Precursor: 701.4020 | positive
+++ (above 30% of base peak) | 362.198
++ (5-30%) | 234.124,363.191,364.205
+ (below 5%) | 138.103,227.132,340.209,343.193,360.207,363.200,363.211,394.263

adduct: [2M+Na]+
formula: C19H25N5O
groups: amide; tertiary amine; pyridine; piperazine
smiles: CN(C)c1ccnc(C(=O)N2CCN(Cc3cccnc3)CC2C)c1
name: N,N-dimethyl-2-{2-methyl-4-[(pyridin-3-yl)methyl]piperazine-1-carbonyl}pyridin-4-amine
instrument: Bruker timsTOF Pro 2
collision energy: 60 eV
ccs: 273.0
